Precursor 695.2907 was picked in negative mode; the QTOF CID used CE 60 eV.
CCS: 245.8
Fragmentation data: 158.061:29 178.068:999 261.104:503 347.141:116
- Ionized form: [2M-H]-
- Which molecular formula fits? C18H21FN2O4
- Resolved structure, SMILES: CC(CN(C(=O)c1cc(N2CCCC2=O)ccc1F)C1CC1)C(=O)O
